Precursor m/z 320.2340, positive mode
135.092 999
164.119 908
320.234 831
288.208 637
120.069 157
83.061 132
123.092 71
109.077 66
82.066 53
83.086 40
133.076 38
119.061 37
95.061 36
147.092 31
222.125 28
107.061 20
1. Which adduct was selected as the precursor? [M+H]+
2. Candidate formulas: C11H29N9S (+0.2 ppm), C18H29N3O2 (+2.3 ppm), C15H33N3O2S (-8.2 ppm), C13H27F2N7 (-9.0 ppm); 10 CHNOPSFCl formulas within 10 ppm
3. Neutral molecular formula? C18H29N3O2
4. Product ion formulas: 288.208 C17H26N3O+; 164.119 C9H14N3+; 135.092 C8H11N2+
5. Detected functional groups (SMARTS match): amide; methoxy; piperidine; imidazole
6. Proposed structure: C1(OC)(c2nccn2C)CCN(C(=O)CC(C)(C)C2CC2)CC1
7. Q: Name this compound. 3-cyclopropyl-1-[4-methoxy-4-(1-methyl-1H-imidazol-2-yl)piperidin-1-yl]-3-methylbutan-1-one
8. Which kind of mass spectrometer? Bruker timsTOF Pro 2
9. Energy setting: 20/40/60 eV combined
10. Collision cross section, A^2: 175.9
